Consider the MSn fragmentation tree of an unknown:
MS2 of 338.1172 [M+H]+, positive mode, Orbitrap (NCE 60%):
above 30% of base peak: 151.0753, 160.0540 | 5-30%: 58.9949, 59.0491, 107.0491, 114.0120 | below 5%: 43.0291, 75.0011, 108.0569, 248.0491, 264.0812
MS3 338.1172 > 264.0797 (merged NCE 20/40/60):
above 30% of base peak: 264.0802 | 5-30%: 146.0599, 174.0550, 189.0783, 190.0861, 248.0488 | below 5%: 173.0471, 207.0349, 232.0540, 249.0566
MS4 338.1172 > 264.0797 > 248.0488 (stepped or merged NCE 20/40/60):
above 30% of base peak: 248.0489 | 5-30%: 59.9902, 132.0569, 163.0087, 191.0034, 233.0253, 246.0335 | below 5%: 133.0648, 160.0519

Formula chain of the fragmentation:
C15H20N3O4S+ -(C3H6O2)-> C12H14N3O2S+ -(CH4)-> C11H10N3O2S+
Q: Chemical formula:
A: C15H19N3O4S
Q: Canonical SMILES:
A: CCOCc1nnc(NC(=O)Cc2ccc(OC)c(OC)c2)s1
